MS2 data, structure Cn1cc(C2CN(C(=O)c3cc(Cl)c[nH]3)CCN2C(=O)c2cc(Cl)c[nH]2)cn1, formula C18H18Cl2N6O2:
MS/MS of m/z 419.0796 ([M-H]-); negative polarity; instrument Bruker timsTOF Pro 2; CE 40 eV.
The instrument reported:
strong (>30%): 143.0018 292.0980
medium (5-30%): 99.9960 169.0173 249.0551
weak (<5%): 157.0172
Collision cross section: 197.4
